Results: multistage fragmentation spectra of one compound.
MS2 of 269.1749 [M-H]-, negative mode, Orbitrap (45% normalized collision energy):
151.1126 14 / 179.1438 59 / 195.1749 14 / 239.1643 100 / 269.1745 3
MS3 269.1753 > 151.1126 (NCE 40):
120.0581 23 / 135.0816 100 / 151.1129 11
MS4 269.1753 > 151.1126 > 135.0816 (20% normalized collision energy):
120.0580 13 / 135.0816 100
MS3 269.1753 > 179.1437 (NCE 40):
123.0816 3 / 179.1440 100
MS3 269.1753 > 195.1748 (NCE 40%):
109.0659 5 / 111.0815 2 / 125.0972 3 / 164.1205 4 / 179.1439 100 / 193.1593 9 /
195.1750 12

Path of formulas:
C15H25O4- -(C5H10O3)-> C10H15O- -(CH4)-> C9H11O-
C15H25O4- -(C3H6O3)-> C12H19O-
C15H25O4- -(C2H2O3)-> C13H23O-
1. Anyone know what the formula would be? C15H26O4
2. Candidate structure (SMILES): CC1CCC2C(C)(C)CC(C)(CO)C2(O)C1C(=O)O
